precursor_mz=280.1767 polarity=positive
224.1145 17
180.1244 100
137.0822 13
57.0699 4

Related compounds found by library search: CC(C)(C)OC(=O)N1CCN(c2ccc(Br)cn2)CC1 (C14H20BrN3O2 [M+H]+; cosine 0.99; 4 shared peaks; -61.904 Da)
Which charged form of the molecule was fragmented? [M+H]+
Neutral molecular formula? C13H21N5O2
Precursor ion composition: C13H22N5O2+
Structure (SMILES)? CC(C)(C)OC(=O)N1CCN(c2ncc(N)cn2)CC1
MS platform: Orbitrap ID-X
Collision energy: NCE 20%
